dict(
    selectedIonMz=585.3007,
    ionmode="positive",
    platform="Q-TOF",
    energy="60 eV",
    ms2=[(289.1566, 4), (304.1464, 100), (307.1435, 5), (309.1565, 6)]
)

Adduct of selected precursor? [2M+Na]+. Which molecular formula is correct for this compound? C14H23N3OS. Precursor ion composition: C28H46N6NaO2S2+. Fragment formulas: 304.1464 C14H23N3NaOS+.
